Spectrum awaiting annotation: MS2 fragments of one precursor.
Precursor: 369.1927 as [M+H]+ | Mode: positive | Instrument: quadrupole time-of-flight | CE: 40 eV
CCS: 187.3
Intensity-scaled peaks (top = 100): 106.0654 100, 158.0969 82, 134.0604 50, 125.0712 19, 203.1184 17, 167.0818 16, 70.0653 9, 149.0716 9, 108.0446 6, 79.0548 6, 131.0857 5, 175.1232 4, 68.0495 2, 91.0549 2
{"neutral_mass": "368.1848", "precursor_ion": "C20H25N4O3+", "fragments": "203.1184 C12H15N2O+; 158.0969 C11H12N+; 134.0604 C8H8NO+; 125.0712 C6H9N2O+; 106.0654 C7H8N+", "diagnostic_ions": "70.0653 = pyrrolinium (proline/pyrrolidine immonium)", "formula": "C20H24N4O3", "rdbe": "11", "groups": "amide, tertiary amine, benzene ring, pyridine, pyrrolidine", "smiles": "c1cccc(C(C(N)=O)N2CCC(Oc3ccnc(CNC(C)=O)c3)C2)c1"}
